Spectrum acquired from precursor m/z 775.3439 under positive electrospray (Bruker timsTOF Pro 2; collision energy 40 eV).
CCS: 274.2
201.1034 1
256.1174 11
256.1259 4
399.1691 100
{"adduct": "[2M+Na]+", "formula": "C23H24N2O3", "precursor_ion": "C46H48N4NaO6+", "fragments": "399.1691 C23H24N2NaO3+", "smiles": "CC(Oc1cccc2ccccc12)C(=O)Nc1ccc(CC(=O)N(C)C)cc1", "name": "N-{4-[(dimethylcarbamoyl)methyl]phenyl}-2-(naphthalen-1-yloxy)propanamide"}
